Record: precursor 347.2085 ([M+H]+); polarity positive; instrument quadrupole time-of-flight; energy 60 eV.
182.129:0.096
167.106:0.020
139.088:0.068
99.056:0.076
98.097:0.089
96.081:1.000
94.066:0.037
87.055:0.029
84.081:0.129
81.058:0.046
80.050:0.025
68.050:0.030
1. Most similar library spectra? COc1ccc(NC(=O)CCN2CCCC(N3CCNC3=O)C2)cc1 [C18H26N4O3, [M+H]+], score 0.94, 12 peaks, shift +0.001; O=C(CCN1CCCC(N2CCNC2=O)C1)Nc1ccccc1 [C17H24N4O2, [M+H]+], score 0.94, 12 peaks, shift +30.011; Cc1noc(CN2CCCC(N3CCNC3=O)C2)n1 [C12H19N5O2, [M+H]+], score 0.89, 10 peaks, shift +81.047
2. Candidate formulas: C15H27FN4O4 (-1.2 ppm), C18H26N4O3 (+2.1 ppm), C12H28F2N4O5 (-4.5 ppm); 28 CHNOPSFCl formulas within 10 ppm
3. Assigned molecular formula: C18H26N4O3
4. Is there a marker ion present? 84.081 = tetrahydropyridinium (piperidine type)
5. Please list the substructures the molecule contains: amide, methoxy, tertiary amine, urea, benzene ring, piperidine
6. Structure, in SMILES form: c1ccc(OC)c(NC(=O)CCN2CCCC(N3CCNC3=O)C2)c1
